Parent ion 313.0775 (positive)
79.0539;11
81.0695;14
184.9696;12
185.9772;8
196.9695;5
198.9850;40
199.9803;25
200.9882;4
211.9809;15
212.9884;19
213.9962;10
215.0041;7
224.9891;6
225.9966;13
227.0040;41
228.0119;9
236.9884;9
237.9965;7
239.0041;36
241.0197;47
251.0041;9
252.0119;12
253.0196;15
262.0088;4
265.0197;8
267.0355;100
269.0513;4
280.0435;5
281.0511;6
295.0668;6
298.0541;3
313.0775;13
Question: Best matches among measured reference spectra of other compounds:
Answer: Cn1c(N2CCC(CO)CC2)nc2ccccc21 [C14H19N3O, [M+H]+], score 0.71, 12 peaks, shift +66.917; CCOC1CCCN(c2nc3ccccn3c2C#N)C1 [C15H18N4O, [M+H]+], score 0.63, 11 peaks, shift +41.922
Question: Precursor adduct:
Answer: [M+H]+
Question: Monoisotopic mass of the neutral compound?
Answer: 312.0699
Question: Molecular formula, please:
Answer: C14H17ClN2O2S
Question: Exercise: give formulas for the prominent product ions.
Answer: 267.0355 C12H12ClN2OS+; 253.0196 C11H10ClN2OS+; 241.0197 C10H10ClN2OS+; 239.0041 C10H8ClN2OS+; 227.0040 C9H8ClN2OS+; 212.9884 C8H6ClN2OS+; 81.0695 C6H9+; 79.0539 C6H7+
Question: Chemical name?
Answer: [1-(7-chloro-4-methoxy-1,3-benzothiazol-2-yl)piperidin-3-yl]methanol
Question: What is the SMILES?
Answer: C1CCC(CO)CN1c1nc2c(OC)ccc(Cl)c2s1
Question: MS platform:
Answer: Orbitrap ID-X
Question: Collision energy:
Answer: NCE 60%
